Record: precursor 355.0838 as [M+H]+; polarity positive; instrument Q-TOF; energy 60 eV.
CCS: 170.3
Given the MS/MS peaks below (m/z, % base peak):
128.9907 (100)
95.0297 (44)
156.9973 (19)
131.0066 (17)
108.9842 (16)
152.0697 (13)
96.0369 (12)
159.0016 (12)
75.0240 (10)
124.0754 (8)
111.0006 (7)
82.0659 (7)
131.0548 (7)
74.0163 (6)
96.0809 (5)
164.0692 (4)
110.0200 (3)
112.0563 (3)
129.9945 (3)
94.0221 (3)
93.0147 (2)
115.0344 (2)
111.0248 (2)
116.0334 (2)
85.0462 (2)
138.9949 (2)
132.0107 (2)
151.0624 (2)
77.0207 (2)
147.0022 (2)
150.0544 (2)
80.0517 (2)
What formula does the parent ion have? C14H16ClF4N2O2+
Give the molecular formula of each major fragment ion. 164.0692 C7H9F3N+; 131.0548 C6H7F2N+; 124.0754 C7H10NO+; 110.0200 C3H3F3N+; 108.9842 C6H2Cl+; 95.0297 C6H4F+; 82.0659 C5H8N+
State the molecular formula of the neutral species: C14H15ClF4N2O2
Double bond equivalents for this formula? 6
Structural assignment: NC1CCC(C(F)(F)F)N(C(=O)COc2ccc(F)cc2Cl)C1
